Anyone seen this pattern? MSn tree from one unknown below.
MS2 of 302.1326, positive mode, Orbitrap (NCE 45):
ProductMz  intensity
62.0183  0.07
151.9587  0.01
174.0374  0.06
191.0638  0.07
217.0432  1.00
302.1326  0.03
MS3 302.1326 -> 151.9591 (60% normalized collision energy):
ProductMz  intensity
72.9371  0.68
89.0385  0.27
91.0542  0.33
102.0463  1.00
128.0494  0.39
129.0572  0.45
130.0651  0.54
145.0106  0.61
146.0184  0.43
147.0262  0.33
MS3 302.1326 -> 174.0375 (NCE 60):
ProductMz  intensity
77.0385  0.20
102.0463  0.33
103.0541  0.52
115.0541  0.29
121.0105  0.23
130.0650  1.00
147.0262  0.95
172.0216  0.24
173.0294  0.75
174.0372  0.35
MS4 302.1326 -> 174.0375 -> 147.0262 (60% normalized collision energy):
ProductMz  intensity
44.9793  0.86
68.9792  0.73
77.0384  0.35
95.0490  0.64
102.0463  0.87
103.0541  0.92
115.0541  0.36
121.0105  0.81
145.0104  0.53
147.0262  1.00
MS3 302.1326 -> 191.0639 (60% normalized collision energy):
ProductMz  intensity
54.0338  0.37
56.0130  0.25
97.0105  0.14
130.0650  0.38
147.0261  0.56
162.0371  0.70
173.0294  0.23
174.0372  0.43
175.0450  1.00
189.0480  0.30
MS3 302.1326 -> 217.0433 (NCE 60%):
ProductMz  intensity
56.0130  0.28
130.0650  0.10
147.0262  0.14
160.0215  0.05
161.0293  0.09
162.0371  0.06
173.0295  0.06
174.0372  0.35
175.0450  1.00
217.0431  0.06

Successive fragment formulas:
C16H20N3OS+ -(C6H12N2O)-> C10H8NS+ -(CHN)-> C9H7S+
C16H20N3OS+ -(C6H9NO)-> C10H11N2S+
C16H20N3OS+ -(C5H11N)-> C11H9N2OS+
ADDUCT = [M+H]+
FORMULA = C16H19N3OS
SMILES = O=C(NCc1cncc(-c2cccs2)c1)NC1CCCC1
